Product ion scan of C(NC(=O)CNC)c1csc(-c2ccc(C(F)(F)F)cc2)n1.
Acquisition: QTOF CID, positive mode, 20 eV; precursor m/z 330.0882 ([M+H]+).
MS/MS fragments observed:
Ion m/z | rel_int | assignment
----- | ----- | -----
259.0518 | 100 | C11H10F3N2S+
242.0251 | 47 | C11H7F3NS+
330.0890 | 47 | C14H15F3N3OS+
261.0478 | 5 | C13H10FN2OS+
299.0474 | 4 | C13H10F3N2OS+
244.0221 | 3 | 
285.0672 | 2 | 
CCS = 173.4
